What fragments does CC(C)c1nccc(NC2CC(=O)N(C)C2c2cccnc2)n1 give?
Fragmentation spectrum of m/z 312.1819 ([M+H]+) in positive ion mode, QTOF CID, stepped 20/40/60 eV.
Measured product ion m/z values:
dominant (above 30% of base peak): 138.1028 [C7H12N3+] 175.0870 [C10H11N2O+] 312.1826 [C17H22N5O+]
intermediate (5-30%): 91.0543 117.0576 [C8H7N+] 118.0653 [C8H8N+] 122.0723 [C6H8N3+] 123.0792 147.0916 [C9H11N2+]
minor (below 5%): 69.0448 [C3H5N2+] 116.0496 [C8H6N+] 121.0766 [C7H9N2+] 131.0605 [C8H7N2+] 132.0683 [C8H8N2+] 253.1450 [C15H17N4+] 281.1399 [C16H17N4O+]
